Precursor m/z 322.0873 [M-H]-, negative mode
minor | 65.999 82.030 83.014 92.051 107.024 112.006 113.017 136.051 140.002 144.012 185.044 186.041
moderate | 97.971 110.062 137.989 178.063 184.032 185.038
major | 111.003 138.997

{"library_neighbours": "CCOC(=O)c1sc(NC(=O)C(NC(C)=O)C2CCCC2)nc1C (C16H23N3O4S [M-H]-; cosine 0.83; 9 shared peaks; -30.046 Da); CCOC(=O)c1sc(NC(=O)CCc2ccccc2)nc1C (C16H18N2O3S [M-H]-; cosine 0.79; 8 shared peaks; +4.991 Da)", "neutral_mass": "323.0940", "formula": "C14H17N3O4S", "precursor_ion": "C14H16N3O4S-", "smiles": "O(CC)C(=O)c1sc(NC(=O)c2c(CC)noc2C)nc1C", "instrument": "Bruker timsTOF Pro 2", "collision_energy": "40 eV", "ccs": "180.5"}
